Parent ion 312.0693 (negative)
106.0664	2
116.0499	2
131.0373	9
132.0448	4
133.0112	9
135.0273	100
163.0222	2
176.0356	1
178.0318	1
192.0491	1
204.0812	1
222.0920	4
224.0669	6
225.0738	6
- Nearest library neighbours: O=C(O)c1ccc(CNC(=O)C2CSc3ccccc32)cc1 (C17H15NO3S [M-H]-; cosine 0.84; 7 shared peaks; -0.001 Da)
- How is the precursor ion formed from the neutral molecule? [M-H]-
- What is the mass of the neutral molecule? 313.0773
- Which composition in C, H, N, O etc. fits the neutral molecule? C17H15NO3S
- Precursor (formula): C17H14NO3S-
- Formula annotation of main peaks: 222.0920 C15H12NO-, 135.0273 C8H7S-, 133.0112 C8H5S-, 132.0448 C8H6NO-, 131.0373 C8H5NO-
- How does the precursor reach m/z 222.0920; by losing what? C2H2O2S
- Identify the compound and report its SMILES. O=C(O)c1cccc(CNC(=O)C2CSc3ccccc32)c1
- Exam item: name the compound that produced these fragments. 3-{[(2,3-dihydro-1-benzothiophen-3-yl)formamido]methyl}benzoic acid
- Which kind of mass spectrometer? Bruker timsTOF Pro 2
- Which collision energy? 40 eV
- Collision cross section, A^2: 176.3
